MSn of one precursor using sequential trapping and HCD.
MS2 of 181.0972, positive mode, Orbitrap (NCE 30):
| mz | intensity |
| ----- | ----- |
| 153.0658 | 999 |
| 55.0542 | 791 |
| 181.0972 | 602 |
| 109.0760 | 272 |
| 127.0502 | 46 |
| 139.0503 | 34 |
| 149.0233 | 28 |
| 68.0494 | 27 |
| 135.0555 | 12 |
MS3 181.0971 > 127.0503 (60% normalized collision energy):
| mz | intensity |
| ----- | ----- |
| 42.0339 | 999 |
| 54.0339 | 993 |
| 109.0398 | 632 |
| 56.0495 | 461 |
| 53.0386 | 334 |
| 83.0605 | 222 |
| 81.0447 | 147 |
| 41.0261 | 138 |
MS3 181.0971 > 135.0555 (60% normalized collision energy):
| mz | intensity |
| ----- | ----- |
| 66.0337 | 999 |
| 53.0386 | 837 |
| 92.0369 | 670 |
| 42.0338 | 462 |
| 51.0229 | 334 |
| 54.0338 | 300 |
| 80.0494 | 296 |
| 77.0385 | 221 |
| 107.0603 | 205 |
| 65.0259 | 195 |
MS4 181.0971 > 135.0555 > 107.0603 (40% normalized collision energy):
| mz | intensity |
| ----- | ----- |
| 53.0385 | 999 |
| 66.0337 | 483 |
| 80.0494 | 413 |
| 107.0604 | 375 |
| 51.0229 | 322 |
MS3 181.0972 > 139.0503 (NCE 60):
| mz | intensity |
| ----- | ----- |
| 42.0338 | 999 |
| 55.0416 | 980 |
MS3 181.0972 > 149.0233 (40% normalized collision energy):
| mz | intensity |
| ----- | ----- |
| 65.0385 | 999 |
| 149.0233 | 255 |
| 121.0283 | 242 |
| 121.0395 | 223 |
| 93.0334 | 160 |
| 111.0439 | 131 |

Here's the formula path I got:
C9H13N2O2+ -(C4H6)-> C5H7N2O2+
C9H13N2O2+ -(C2H6O)-> C7H7N2O+ -(CO)-> C6H7N2+
C9H13N2O2+ -(C3H6)-> C6H7N2O2+
1. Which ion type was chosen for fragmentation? [M+H]+
2. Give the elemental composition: C9H12N2O2
3. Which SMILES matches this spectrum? Cn1ncc(C2CCC2)c1C(=O)O
